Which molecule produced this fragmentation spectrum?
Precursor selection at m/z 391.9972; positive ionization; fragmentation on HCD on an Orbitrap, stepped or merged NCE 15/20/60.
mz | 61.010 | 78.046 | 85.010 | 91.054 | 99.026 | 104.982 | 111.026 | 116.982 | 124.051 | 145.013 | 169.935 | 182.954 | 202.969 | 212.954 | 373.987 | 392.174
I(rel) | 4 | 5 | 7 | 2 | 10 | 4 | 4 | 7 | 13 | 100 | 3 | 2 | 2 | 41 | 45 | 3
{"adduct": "[M+H]+", "neutral_mass": "390.9911", "precursor_ion": "C14H19BrNO3S2+", "fragments": "212.954 C8H6BrO2+, 145.013 C6H9S2+, 116.982 C4H5S2+, 99.026 C5H7S+, 85.010 C4H5S+", "formula": "C14H18BrNO3S2", "rdbe": "6", "groups": "amide, alcohol, methoxy, thioether, benzene ring, aryl bromide", "smiles": "COc1ccc(Br)c(C(=O)NCC2(O)CSCCSC2)c1"}
